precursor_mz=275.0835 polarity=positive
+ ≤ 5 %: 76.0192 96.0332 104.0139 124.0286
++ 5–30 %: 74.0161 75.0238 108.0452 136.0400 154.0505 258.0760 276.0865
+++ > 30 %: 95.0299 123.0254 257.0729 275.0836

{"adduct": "[M+H]+", "formula": "C14H11FN2O3", "fragments": "257.0729 C14H10FN2O2+; 123.0254 C7H4FO+; 95.0299 C6H4F+", "smiles": "COC(=O)c1ccnc(NC(=O)c2ccc(F)cc2)c1", "instrument": "Bruker timsTOF Pro 2", "collision_energy": "20/40/60 eV combined", "ccs": "161.5"}
